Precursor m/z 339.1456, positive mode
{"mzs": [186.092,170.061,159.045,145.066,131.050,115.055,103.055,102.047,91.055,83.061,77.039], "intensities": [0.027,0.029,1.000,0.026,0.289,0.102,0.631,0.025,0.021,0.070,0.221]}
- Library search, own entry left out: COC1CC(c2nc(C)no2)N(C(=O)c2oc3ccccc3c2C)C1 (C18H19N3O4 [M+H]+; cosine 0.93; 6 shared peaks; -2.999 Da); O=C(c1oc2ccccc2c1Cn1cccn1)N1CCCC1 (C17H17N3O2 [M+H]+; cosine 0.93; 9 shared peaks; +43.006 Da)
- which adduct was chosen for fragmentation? [M+H]+
- Chemical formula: C18H18N4O3
- Which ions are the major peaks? 159.045 C10H7O2+, 131.050 C9H7O+, 103.055 C8H7+
- How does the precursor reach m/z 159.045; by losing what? C8H12N4O
- What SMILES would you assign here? CC1CN(C(=O)c2oc3ccccc3c2Cn2cccn2)CC(=O)N1
- Which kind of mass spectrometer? Bruker timsTOF Pro 2
- Collision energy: 60 eV
- CCS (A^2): 181.4
